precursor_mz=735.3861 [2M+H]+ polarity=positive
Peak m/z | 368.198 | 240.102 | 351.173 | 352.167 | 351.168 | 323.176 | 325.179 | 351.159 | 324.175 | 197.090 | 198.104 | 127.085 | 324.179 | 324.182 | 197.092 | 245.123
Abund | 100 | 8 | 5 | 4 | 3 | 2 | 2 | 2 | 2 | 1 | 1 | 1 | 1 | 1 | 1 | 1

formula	C21H25N3O3
smiles	COc1ccc(NC(=O)c2ccc(CN3CCCC(C(N)=O)C3)cc2)cc1
instrument	Bruker timsTOF Pro 2
collision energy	20/40/60 eV combined
